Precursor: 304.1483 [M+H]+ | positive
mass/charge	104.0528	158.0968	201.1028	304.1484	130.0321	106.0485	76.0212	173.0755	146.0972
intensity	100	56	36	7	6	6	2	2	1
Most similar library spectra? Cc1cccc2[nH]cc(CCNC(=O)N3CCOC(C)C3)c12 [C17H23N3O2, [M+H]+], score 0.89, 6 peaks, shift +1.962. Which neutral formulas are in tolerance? C16H21N3OS (+1.6 ppm), C15H26ClNOS (-4.4 ppm), C12H21N3O6 (-6.6 ppm), C7H20F2N7O2P (+8.6 ppm); 28 CHNOPSFCl formulas within 10 ppm. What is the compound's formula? C16H21N3OS. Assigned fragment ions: 201.1028 C12H13N2O+; 158.0968 C11H12N+; 130.0321 C5H8NOS+; 104.0528 C4H10NS+. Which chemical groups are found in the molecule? urea, thioether, benzene ring, indole. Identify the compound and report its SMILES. Cc1cccc2[nH]cc(CCNC(=O)N3CCSCC3)c12. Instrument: Bruker timsTOF Pro 2. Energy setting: 20 eV. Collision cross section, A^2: 166.1.
